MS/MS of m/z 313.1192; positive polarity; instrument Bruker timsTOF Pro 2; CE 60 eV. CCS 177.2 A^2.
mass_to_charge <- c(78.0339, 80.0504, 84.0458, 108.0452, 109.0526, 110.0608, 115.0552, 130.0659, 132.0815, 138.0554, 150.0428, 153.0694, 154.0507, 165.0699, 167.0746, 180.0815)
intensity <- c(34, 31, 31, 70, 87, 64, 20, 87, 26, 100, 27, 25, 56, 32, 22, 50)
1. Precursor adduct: [M+H]+
2. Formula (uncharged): C17H16N2O4
3. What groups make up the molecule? carboxylic acid; amide; benzene ring; pyridine
4. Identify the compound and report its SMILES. Cn1cc(C(=O)N2Cc3ccccc3CC2C(=O)O)ccc1=O
